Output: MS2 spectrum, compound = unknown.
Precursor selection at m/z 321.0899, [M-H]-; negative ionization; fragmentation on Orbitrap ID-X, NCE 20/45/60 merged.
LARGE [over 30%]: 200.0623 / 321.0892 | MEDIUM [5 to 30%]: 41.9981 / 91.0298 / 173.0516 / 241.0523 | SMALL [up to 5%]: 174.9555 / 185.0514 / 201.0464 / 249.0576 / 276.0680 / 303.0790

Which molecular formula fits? C16H11FN6O. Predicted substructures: amide, aniline nitrogen, benzene ring, aryl fluoride. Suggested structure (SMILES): O=C(NNc1nc2cc(F)ccc2n2cccc12)c1cnccn1.
